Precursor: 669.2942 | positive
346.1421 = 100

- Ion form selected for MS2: [2M+Na]+
- Molecular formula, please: C20H21NO3
- What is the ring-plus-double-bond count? 11
- Instrument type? Bruker timsTOF Pro 2
- Energy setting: 20 eV
- Collision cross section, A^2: 262.8
